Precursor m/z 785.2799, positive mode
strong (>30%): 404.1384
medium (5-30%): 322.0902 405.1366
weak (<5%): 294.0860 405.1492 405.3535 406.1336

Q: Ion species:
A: [2M+Na]+
Q: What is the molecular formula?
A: C16H23N5O4S
Q: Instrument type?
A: Bruker timsTOF Pro 2
Q: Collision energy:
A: 60 eV
Q: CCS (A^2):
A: 268.4
